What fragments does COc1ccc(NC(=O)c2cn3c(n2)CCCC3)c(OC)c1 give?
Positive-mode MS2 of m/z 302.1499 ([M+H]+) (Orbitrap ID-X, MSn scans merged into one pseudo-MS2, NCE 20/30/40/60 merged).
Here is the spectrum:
# M/Z|RA|annotation
302.1497|35|C16H20N3O3+
284.1394|8|C16H18N3O2+
269.1160|2|C15H15N3O2+
254.0924|3|C14H12N3O2+
167.0814|100|
149.0708|29|C8H9N2O+
143.0450|5|
135.0915|4|
125.0344|23|
121.0759|8|C7H9N2+
107.0239|3|C5H3N2O+
94.0650|7|C6H8N+
80.0368|5|C4H4N2+
79.0289|8|C4H3N2+
67.0541|3|
55.0542|4|C4H7+
52.0181|13|
